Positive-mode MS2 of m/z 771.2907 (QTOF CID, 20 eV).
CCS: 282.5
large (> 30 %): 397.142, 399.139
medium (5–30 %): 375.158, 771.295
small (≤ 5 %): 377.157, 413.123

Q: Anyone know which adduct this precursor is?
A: [2M+Na]+
Q: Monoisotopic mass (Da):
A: 374.1510
Q: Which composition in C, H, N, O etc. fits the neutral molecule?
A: C19H23ClN4O2
Q: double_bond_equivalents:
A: 10
